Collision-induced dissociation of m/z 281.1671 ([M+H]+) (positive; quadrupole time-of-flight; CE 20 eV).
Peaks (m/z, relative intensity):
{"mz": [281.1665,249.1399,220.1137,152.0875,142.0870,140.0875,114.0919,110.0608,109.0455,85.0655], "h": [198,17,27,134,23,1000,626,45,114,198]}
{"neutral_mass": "280.1587", "precursor_ion": "C15H22FN2O2+", "fragments": "152.0875 C9H11FN+; 140.0875 C8H11FN+; 114.0919 C6H12NO+; 109.0455 C7H6F+; 85.0655 C5H9O+", "diagnostic_ions": "109.0455 = fluorobenzyl", "formula": "C15H21FN2O2", "rdbe": "6", "groups": "amide, methoxy, secondary amine, benzene ring, piperidine, aryl fluoride", "smiles": "N(C)(Cc1ccccc1F)C(=O)C1(OC)CCNCC1"}
